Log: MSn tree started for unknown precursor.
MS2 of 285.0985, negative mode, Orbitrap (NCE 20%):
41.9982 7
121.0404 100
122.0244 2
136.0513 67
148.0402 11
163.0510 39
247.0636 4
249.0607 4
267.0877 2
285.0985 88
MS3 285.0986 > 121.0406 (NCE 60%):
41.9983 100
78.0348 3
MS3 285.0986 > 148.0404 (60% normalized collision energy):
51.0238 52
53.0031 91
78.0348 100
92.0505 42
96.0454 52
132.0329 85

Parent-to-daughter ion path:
C14H13N4O3- -(C8H8N2O2)-> C6H5N2O-
C14H13N4O3- -(C6H7N3O)-> C8H6NO2-
1. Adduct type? [M-H]-
2. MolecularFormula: C14H14N4O3
3. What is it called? Pyridoxal isonicotinoyl hydrazone
4. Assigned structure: Cc1ncc(CO)c(C=NNC(=O)c2ccncc2)c1O
